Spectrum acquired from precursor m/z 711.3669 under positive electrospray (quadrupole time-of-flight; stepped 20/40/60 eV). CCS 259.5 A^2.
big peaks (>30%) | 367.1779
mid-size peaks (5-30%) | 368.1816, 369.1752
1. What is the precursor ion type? [2M+Na]+
2. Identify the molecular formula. C15H28N4O3S
